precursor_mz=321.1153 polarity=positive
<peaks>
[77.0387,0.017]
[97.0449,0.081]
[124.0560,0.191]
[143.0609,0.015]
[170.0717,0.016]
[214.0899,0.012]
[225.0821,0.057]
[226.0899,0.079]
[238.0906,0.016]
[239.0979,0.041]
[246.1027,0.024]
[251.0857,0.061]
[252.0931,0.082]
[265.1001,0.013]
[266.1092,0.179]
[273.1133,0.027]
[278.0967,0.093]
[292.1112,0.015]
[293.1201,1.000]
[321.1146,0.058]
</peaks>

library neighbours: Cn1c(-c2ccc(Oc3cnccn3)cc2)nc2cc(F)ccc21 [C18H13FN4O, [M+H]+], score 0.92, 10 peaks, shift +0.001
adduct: [M+H]+
formula: C18H13FN4O
fragments: 293.1201 C17H14FN4+, 226.0899 C14H11FN2+, 225.0821 C14H10FN2+
groups: benzene ring; imidazole; aryl fluoride
smiles: Cc1cc(F)c2[nH]c(-c3ccc(Oc4cnccn4)cc3)nc2c1
instrument: Bruker timsTOF Pro 2
collision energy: 40 eV
ccs: 179.8
